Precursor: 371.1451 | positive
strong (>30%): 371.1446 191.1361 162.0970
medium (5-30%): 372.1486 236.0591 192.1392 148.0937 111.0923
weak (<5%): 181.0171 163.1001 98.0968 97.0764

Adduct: [M+H]+
Formula: C17H21ClF2N4O
Smiles: CCC1CN(Cc2nc3ccc(Cl)cc3c(=O)[nH]2)CCN1CC(F)F
Instrument: Bruker timsTOF Pro 2
Collision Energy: stepped 20/40/60 eV
Ccs: 186.2
